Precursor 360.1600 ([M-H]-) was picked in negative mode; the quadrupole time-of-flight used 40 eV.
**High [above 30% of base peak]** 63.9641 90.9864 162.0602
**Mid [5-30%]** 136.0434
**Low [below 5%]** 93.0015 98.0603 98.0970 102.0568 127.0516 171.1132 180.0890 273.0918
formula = C15H27N3O5S
smiles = CCC(NC(=O)N1CCS(=O)(=O)CCC1C)C(=O)N1CCOCC1
